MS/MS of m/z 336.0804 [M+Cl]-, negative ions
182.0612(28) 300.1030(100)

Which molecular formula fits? C17H16FNO3
Which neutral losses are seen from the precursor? ClH (hydrogen chloride) to 300.1030
Write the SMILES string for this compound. c1ccc(F)cc1C(CC(=O)O)NC(=O)Cc1ccccc1
MS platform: Orbitrap ID-X
Collision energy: 20% (normalized)
